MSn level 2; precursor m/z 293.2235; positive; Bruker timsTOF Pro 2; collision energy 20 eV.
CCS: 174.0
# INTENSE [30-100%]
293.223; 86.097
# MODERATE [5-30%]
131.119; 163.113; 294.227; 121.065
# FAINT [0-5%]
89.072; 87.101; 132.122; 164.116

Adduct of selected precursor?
[M+H]+
Exact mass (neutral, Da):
292.2151
Formulas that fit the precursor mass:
C15H33O3P (-1.7 ppm), C17H28N2O2 (+3.9 ppm), C12H26F2N6 (-8.5 ppm); 10 CHNOPSFCl formulas within 10 ppm
MolecularFormula:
C17H28N2O2
What's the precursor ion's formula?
C17H29N2O2+
Assign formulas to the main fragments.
163.113 C11H15O+, 131.119 C6H15N2O+, 121.065 C8H9O+, 86.097 C5H12N+
Rings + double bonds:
5
What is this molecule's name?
N-[1-(2-methoxyphenyl)-2-methylpropan-2-yl]-2-[methyl(propan-2-yl)amino]acetamide
Give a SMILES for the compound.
COc1ccccc1CC(C)(C)NC(=O)CN(C)C(C)C
